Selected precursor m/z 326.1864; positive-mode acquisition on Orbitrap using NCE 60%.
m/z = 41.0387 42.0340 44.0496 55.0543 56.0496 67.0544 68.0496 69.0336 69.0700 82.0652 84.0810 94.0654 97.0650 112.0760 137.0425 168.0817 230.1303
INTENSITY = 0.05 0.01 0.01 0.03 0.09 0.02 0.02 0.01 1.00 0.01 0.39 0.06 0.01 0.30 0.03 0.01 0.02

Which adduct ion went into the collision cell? [M+H]+. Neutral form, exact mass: 325.1790. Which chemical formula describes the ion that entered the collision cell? C19H24N3O2+. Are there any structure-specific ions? 84.0810 = tetrahydropyridinium (piperidine type). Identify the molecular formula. C19H23N3O2. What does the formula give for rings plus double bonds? 10. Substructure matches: amide, benzene ring, piperidine. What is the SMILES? O=C(C1CCCC1)N1CCC(c2noc(-c3ccccc3)n2)CC1. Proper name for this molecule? 1-CYCLOPENTANECARBONYL-4-(5-PHENYL-1,2,4-OXADIAZOL-3-YL)PIPERIDINE.
